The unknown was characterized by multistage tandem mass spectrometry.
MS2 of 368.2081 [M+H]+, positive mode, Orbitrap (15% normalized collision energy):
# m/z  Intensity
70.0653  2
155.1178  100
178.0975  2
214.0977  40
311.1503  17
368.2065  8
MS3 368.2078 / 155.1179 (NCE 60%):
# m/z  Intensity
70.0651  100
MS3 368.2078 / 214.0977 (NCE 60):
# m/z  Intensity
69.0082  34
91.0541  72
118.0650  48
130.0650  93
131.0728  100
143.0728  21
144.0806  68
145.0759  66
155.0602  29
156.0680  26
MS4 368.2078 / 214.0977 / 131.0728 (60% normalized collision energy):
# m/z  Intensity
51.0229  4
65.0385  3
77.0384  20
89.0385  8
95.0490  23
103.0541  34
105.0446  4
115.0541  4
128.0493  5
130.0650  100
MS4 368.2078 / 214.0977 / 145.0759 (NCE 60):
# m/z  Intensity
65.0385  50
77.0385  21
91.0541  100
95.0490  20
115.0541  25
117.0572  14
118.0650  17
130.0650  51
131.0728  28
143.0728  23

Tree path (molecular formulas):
C20H26N5O2+, minus C12H11N3O gives C8H15N2O+
C20H26N5O2+, minus C8H14N2O gives C12H12N3O+, minus C3H3NO gives C9H9N2+
{"formula": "C20H25N5O2", "smiles": "Cc1ccc(-n2nc(NC(=O)N3CCCC3C(=O)NC3CC3)cc2C)cc1"}
